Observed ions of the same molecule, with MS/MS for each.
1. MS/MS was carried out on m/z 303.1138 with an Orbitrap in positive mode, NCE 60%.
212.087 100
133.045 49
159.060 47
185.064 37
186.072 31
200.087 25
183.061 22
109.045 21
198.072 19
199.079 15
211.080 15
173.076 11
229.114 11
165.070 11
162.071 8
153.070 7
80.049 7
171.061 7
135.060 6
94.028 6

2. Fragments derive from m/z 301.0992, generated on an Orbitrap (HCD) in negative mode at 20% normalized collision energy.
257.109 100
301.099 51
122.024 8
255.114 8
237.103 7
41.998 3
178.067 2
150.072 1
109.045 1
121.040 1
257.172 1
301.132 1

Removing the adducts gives 302.1065 from 303.1138 as [M+H]+; 302.1065 from 301.0992 as [M-H]-.
{"formula": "C16H15FN2O3", "fragments": "from the [M+H]+ precursor, 229.114 C14H14FN2+; 162.071 C10H9FN+; 133.045 C9H6F+; 109.045 C7H6F+; 80.049 C5H6N+", "smiles": "c1cnc(C(=O)O)cc1C(=O)NCCCc1cccc(F)c1"}
